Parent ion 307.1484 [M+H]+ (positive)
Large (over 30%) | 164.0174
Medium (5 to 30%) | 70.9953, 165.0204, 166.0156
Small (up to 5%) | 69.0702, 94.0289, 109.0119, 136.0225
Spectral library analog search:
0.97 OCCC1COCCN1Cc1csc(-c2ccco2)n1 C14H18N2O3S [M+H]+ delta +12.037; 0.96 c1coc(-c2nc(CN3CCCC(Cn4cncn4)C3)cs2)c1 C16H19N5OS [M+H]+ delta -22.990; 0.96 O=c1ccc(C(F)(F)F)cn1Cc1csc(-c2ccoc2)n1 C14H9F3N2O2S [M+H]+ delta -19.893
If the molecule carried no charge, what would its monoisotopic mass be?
306.1402
Empirical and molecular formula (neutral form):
C16H22N2O2S
Structure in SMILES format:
COCCN(Cc1csc(-c2ccco2)n1)C(C)C1CC1
Compound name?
(1-cyclopropylethyl)({[2-(furan-2-yl)-1,3-thiazol-4-yl]methyl})(2-methoxyethyl)amine
Instrument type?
Bruker timsTOF Pro 2
CE:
40 eV
Collision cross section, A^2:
167.4
